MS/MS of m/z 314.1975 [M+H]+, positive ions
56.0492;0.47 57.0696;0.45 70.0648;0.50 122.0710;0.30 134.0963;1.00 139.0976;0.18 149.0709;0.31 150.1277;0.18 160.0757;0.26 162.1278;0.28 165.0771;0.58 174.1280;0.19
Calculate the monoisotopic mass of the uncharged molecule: 313.1903. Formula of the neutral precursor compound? C17H23N5O. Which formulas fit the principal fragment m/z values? 165.0771 C7H9N4O+; 134.0963 C9H12N+; 70.0648 C4H8N+. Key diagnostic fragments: 57.0696 = butyl cation. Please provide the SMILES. O=C(Nc1ccc(C(C)(C)C)cc1)N1CC(Cn2ccnn2)C1. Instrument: Orbitrap ID-X. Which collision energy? NCE 45.
